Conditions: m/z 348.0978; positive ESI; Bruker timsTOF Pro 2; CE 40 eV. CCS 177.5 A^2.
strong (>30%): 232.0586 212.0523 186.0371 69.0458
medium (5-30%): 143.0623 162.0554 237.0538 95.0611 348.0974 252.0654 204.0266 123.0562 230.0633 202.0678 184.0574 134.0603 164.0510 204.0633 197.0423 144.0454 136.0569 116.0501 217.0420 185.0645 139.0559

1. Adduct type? [M+H]+
2. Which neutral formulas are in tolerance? C19H13N3O4 (-0.2 ppm), C11H23ClFN3O2S2 (+0.3 ppm), C14H13F4N3O3 (+3.5 ppm), C17H18NO5P (-5.0 ppm); 90 CHNOPSFCl formulas within 10 ppm
3. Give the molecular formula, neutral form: C14H13F4N3O3
4. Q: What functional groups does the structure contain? amide; benzene ring; imidazole
5. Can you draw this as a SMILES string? CC(C(=O)Nc1ccc(OC(F)F)cc1OC(F)F)n1ccnc1
